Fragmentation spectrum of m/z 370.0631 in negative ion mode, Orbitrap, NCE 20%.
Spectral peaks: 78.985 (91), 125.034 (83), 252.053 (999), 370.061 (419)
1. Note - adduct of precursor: [M-H]-
2. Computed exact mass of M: 371.0707
3. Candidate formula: C15H18ClN3O4S
4. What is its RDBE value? 8
5. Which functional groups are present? amide, sulfone, urea, benzene ring, aryl chloride
6. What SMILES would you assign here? O=S1(=O)CCC(NC(=O)CN2CCN(c3cccc(Cl)c3)C2=O)C1
